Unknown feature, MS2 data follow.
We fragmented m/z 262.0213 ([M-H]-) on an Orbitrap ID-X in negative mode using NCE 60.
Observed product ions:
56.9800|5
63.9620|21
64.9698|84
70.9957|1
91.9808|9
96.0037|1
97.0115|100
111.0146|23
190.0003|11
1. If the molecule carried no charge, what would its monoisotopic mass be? 263.0286
2. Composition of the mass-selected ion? C9H12NO4S2-
3. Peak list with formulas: 190.0003 C6H8NO2S2-, 97.0115 C5H5S-, 91.9808 CH2NO2S-, 64.9698 HO2S-, 63.9620 O2S-
4. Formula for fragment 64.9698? HO2S-
5. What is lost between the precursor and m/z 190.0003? C3H4O2
6. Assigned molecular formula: C9H13NO4S2
7. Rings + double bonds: 4
8. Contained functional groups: carboxylic acid; sulfonamide; thiophene
9. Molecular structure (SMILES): Cc1ccc(S(=O)(=O)N(C)CCC(=O)O)s1
